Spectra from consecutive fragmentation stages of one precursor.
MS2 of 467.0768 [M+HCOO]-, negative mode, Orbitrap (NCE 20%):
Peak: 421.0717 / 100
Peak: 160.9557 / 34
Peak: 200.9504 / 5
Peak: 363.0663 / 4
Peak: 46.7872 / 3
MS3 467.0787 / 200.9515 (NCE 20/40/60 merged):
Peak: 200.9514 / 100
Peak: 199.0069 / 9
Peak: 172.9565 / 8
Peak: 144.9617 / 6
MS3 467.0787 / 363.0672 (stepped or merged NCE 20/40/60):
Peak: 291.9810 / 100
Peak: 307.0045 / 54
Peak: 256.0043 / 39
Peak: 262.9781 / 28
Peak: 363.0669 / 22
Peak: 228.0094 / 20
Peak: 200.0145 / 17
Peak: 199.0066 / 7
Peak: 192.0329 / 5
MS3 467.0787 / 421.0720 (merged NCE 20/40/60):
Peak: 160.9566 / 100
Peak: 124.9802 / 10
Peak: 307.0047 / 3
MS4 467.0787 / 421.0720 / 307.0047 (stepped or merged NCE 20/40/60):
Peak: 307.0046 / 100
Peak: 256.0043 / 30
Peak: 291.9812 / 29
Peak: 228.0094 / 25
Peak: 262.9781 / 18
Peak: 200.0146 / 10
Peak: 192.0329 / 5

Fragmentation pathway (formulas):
C21H21Cl2N2O6-, minus C13H18N2O4 gives C8H3Cl2O2-
C21H21Cl2N2O6-, minus C3H4O4 gives C18H17Cl2N2O2-
C21H21Cl2N2O6-, minus CH2O2 gives C20H19Cl2N2O4-, minus C6H10O2 gives C14H9Cl2N2O2-
Q: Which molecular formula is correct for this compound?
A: C20H20Cl2N2O4
Q: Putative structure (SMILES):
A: CN1C(=O)C(C)(C)COc2cc(NC(=O)COc3ccc(Cl)cc3Cl)ccc21
